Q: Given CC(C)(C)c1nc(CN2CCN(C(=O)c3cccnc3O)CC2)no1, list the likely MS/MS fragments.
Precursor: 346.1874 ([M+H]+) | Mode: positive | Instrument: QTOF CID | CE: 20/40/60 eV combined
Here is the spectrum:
# m/z,abundance (%)
220.1087,100
122.0240,87
346.1876,33
99.0919,33
165.0664,32
94.0289,18
121.0401,10
70.0653,4
191.0822,3
98.0840,2
Collision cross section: 184.8
